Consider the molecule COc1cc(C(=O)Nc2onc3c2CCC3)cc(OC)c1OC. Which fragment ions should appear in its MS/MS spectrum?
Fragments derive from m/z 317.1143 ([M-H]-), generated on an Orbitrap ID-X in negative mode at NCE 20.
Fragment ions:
dominant: 317.1143 [C16H17N2O5-], 124.0398, 71.0133, 289.0828 [C14H13N2O5-], 258.1005 [C14H14N2O3-], 41.9980 [CNO-]
intermediate: 178.0503 [C9H8NO3-], 273.1236 [C15H17N2O3-], 302.0913 [C15H14N2O5-]
